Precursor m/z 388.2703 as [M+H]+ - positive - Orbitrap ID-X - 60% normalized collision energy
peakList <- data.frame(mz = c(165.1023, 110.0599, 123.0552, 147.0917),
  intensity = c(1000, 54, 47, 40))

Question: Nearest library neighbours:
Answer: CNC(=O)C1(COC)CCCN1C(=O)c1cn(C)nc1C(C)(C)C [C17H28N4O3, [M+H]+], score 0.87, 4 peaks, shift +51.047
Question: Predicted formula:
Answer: C21H33N5O2
Question: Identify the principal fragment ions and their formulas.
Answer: 165.1023 C9H13N2O+; 123.0552 C6H7N2O+; 110.0599 C6H8NO+
Question: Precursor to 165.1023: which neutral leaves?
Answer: C12H21N3O
Question: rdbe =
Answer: 8
Question: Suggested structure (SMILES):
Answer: Cc1nc(CN2CCC(CNC(=O)c3cn(C)nc3C(C)(C)C)CC2)oc1C
